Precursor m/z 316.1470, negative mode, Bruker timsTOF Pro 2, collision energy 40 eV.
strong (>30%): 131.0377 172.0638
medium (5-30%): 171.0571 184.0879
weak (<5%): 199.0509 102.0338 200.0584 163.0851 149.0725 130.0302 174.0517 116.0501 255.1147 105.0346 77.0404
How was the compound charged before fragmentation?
[M-H]-
Formula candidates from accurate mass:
C17H20FN3O2 (+1.0 ppm), C15H25FNO3P (-4.2 ppm), C13H26ClF2NO3 (-8.4 ppm); 29 CHNOPSFCl formulas within 10 ppm
Neutral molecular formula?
C17H20FN3O2
What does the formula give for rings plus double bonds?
9
Deduced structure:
Cc1noc(-c2ccccc2)c1NC(=O)N1CCCC(C)(F)C1
What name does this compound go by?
3-fluoro-3-methyl-N-(3-methyl-5-phenyl-1,2-oxazol-4-yl)piperidine-1-carboxamide
